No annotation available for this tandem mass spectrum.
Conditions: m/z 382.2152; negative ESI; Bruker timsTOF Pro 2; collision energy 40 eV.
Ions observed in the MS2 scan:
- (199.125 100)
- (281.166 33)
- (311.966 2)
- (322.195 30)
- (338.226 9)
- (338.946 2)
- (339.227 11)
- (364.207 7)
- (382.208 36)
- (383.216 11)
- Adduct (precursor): [M-H]-
- What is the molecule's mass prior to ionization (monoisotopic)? 383.2209
- Molecular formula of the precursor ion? C22H28N3O3-
- Propose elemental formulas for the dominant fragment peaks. 364.207 C22H26N3O2-; 338.226 C21H28N3O-; 322.195 C20H24N3O-; 281.166 C18H21N2O-; 199.125 C13H15N2-
- Fragment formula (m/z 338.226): C21H28N3O-
- NEUTRAL_LOSSES: H2O (water) to 364.207; CO2 (carbon dioxide) to 338.226; C2H4O2 (acetic acid) to 322.195
- Which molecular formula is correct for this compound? C22H29N3O3
- RDBE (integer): 10
- Identify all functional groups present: carboxylic acid; amide; benzene ring; pyrazole
- Structure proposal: Cc1nn(-c2ccc(C(=O)NC3CCCC3(C)C)cc2)c(C)c1CCC(=O)O
